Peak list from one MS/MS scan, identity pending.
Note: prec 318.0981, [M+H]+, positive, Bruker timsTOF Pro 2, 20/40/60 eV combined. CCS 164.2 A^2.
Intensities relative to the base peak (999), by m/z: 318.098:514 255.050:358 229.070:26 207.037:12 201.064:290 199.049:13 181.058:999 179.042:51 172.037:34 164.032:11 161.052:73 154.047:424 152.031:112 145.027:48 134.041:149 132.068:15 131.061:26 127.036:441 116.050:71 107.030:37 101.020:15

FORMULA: C12H11F4N5O
SMILES: C(F)CNC(=O)Nc1cn(-c2ccccc2C(F)(F)F)nn1
